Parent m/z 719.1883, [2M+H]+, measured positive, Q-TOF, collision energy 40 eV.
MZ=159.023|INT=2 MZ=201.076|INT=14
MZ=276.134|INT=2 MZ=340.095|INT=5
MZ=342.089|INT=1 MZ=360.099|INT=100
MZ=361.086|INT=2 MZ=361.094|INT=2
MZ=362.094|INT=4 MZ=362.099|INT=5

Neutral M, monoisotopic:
359.0915
Formula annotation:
C15H16F3N3O2S
Precursor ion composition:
C30H33F6N6O4S2+
